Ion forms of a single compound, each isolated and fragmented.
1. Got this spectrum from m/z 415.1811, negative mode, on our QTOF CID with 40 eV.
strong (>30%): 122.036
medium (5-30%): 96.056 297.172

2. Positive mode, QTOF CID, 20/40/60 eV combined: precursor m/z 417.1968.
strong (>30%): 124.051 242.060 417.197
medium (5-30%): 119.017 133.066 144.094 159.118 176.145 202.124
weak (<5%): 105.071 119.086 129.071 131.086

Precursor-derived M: 416.1884 from 415.1811 as [M-H]-, 416.1895 from 417.1968 as [M+H]+.
1. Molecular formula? C21H28N4O3S
2. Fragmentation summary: from the [M+H]+ precursor, 202.124 C13H16NO+; 176.145 C12H18N+; 159.118 C12H15+; 124.051 C5H6N3O+; 119.017 C4H7O2S+
3. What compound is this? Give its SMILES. c1(NC(=O)N2CCC(c3cc(C)cc(C)c3)C2)cc(C)nn1C1CCS(=O)(=O)C1
